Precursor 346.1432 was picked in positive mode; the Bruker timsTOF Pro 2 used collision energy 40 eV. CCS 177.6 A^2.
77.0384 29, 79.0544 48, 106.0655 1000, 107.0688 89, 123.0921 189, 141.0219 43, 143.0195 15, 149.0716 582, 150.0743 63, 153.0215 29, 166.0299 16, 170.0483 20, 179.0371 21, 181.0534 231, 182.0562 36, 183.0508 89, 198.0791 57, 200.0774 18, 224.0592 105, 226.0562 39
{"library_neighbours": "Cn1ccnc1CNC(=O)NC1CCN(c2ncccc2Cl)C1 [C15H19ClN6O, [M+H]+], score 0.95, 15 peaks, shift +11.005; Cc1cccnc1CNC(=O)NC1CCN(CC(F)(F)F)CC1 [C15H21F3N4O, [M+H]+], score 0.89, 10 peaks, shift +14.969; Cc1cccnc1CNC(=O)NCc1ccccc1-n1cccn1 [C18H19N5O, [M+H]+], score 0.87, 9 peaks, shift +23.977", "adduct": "[M+H]+", "candidate_formulas": "C17H20ClN5O (+0.8 ppm), C20H21F2NS (-1.0 ppm), C17H22F3NOS (-4.3 ppm), C13H26Cl2FN3O2 (-7.8 ppm); 65 CHNOPSFCl formulas within 10 ppm", "formula": "C17H20ClN5O", "precursor_ion": "C17H21ClN5O+", "fragments": "181.0534 C9H10ClN2+; 149.0716 C8H9N2O+; 106.0655 C7H8N+", "smiles": "Cc1cccnc1CNC(=O)NC1CCN(c2ncccc2Cl)C1"}
